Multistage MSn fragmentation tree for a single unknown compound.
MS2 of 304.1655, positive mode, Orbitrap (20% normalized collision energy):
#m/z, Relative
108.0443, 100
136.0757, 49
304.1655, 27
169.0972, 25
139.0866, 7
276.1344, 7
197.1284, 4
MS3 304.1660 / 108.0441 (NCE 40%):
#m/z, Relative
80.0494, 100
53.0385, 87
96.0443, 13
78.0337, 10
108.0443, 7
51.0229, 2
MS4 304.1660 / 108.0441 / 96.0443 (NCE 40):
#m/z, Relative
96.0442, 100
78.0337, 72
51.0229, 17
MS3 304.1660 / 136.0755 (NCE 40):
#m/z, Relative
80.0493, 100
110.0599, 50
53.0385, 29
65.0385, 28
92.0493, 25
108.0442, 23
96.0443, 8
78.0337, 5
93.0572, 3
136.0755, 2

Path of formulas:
C16H22N3O3+, minus C10H16N2O2 gives C6H6NO+, minus C gives C5H6NO+
C16H22N3O3+, minus C8H12N2O2 gives C8H10NO+
Question: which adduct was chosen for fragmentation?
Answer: [M+H]+
Question: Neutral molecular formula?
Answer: C16H21N3O3
Question: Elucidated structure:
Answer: CCOc1ncccc1CN(C)C(=O)Cc1c(C)noc1C
Question: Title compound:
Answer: 2-(3,5-DIMETHYL-1,2-OXAZOL-4-YL)-N-[(2-ETHOXYPYRIDIN-3-YL)METHYL]-N-METHYLACETAMIDE
